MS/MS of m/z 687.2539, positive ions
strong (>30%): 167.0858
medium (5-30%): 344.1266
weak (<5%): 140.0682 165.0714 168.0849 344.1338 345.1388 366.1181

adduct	[2M+H]+
formula	C19H21NO3S
fragments	167.0858 C13H11+; 165.0714 C13H9+
smiles	O=C(CS(=O)(=O)C(c1ccccc1)c1ccccc1)N1CCCC1
instrument	Bruker timsTOF Pro 2
collision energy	stepped 20/40/60 eV
